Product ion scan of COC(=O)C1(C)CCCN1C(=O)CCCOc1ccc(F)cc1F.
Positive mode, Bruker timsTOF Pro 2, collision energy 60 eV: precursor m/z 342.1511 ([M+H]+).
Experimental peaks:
[mass = 82.0654, y = 4; mass = 84.0809, y = 100; mass = 95.0295, y = 4; mass = 101.0201, y = 7; mass = 109.0453, y = 3; mass = 113.0200, y = 5; mass = 115.0356, y = 6; mass = 127.0360, y = 2; mass = 129.0151, y = 9; mass = 143.0311, y = 8]
Collision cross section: 176.3
